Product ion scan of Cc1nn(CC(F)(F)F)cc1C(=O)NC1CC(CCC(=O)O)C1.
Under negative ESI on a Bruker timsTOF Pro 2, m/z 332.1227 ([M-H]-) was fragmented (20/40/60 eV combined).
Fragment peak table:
332.124 100
312.118 77
163.049 21
143.043 10
292.110 10
228.115 6
95.031 4
123.037 4
75.024 4
68.997 3
103.031 3
272.105 3
